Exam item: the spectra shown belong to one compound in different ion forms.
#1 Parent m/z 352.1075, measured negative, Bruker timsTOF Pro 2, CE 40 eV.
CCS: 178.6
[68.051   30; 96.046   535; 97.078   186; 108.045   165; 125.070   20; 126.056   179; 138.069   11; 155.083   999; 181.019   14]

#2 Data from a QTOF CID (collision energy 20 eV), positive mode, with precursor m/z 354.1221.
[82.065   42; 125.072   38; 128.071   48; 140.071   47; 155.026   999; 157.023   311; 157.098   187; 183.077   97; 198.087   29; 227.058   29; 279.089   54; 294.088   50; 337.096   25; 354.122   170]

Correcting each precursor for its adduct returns 353.1148 from 352.1075 as [M-H]-; 353.1148 from 354.1221 as [M+H]+.
Q: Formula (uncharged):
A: C16H20ClN3O4
Q: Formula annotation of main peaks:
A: from the [M-H]- precursor, 155.083 C7H11N2O2-; 126.056 C6H8NO2-; 108.045 C6H6NO-; 97.078 C5H9N2-; 96.046 C5H6NO-
Q: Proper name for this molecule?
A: N-[(5-chloro-2-methoxyphenyl)methyl]-3-oxo-1-oxa-4,8-diazaspiro[4.5]decane-8-carboxamide
Q: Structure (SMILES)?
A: COc1ccc(Cl)cc1CNC(=O)N1CCC2(CC1)NC(=O)CO2
